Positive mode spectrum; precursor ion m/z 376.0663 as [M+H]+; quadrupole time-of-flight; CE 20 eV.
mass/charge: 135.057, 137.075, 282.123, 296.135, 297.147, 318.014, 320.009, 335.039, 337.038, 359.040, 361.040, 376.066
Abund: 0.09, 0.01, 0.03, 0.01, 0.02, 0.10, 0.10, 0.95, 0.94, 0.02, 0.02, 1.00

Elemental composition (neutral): C17H18BrN3O2
Annotate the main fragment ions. 135.057 C7H7N2O+
Report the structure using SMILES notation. Cc1ncc(C(=O)N2CC(C)(C)Oc3cc(Br)ccc32)c(C)n1
What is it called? 7-bromo-4-(2,4-dimethylpyrimidine-5-carbonyl)-2,2-dimethyl-3,4-dihydro-2H-1,4-benzoxazine
